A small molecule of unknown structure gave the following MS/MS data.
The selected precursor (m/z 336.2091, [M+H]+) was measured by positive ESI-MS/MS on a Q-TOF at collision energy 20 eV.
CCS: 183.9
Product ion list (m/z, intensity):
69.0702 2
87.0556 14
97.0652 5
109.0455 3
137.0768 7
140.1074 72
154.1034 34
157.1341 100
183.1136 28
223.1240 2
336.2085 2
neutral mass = 335.2009
precursor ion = C18H27FN3O2+
fragments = 157.1341 C8H17N2O+, 154.1034 C9H13FN+, 140.1074 C8H14NO+
diagnostic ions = 109.0455 = fluorobenzyl
formula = C18H26FN3O2
rdbe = 7
groups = amide, urea, benzene ring, aryl fluoride
smiles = CC(Cc1ccccc1F)NC(=O)NCCNC(=O)C1CCCC1
